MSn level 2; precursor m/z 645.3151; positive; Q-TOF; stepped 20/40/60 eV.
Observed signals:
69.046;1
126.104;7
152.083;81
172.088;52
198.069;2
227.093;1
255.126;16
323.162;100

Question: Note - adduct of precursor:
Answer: [2M+H]+
Question: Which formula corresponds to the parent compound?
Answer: C17H18N6O
Question: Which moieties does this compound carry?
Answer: urea, benzene ring, imidazole
Question: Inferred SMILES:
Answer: c1cccc(-c2ccc(NC(=O)NCCCn3ccnc3)nn2)c1
